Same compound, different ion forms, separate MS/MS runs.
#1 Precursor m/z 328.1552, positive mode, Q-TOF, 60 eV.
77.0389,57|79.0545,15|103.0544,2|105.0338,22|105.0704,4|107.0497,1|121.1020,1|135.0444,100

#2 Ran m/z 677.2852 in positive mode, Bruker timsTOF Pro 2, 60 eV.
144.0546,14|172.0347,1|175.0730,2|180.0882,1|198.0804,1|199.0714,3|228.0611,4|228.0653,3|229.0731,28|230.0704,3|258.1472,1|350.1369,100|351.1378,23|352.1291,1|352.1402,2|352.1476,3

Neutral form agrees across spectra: 327.1479 from 328.1552 as [M+H]+; 327.1480 from 677.2852 as [2M+Na]+.
Question: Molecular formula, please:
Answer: C19H21NO4
Question: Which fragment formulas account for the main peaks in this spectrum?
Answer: from the [2M+Na]+ precursor, 350.1369 C19H21NNaO4+, 228.0611 C11H11NNaO3+, 144.0546 C8H9NaO+
Question: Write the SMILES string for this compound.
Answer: Cc1ccc(OC(C)C(=O)NCc2ccc3c(c2)OCO3)cc1C
